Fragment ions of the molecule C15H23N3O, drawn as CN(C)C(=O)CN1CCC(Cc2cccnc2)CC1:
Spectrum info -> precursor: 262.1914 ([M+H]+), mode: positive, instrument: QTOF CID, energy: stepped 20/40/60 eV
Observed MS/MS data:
Peak: 70.0651 / 6 "C4H8N+"
Peak: 92.0498 / 19 "C6H6N+"
Peak: 96.0808 / 4 "C6H10N+"
Peak: 117.0578 / 6 "C8H7N+"
Peak: 118.0652 / 5 "C8H8N+"
Peak: 130.0656 / 8 "C9H8N+"
Peak: 131.0726 / 5 "C9H9N+"
Peak: 144.0811 / 4 "C10H10N+"
Peak: 146.0968 / 13 "C10H12N+"
Peak: 189.1394 / 100 "C12H17N2+"
Peak: 262.1920 / 31 "C15H24N3O+"
